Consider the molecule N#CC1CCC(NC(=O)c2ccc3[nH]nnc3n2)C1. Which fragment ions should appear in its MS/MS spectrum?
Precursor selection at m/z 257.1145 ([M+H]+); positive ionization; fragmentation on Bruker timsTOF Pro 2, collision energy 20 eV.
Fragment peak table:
peak 81.045 / 3 = C4H5N2+ | peak 93.045 / 8 = C5H5N2+ | peak 94.066 / 12 = C6H8N+ | peak 108.056 / 2 | peak 109.040 / 5 = C5H5N2O+ | peak 111.093 / 19 = C6H11N2+ | peak 112.076 / 7 = C6H10NO+ | peak 119.025 / 9 |
peak 119.036 / 12 = C5H3N4+ | peak 136.051 / 10 | peak 146.047 / 49 = C6H4N5+ | peak 147.033 / 29 = C6H3N4O+ | peak 164.058 / 14 = C6H6N5O+ | peak 174.104 / 4 | peak 229.097 / 13 = C11H11N5O+ | peak 239.105 / 6 = C12H11N6+ |
peak 257.116 / 100 = C12H13N6O+
